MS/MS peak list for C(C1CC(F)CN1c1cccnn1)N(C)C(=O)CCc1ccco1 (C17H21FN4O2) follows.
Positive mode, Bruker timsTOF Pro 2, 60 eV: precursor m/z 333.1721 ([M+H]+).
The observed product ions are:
[80.0504,10],
[81.0344,12],
[81.0457,4],
[81.0580,5],
[82.0654,2] C5H8N+,
[94.0661,4],
[96.0817,13] C6H10N+,
[108.0564,5],
[119.0614,3],
[120.0566,6],
[132.0585,11],
[133.0731,6],
[134.0730,5],
[160.0876,100],
[180.0942,70] C9H11FN3+
Ion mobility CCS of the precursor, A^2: 172.4
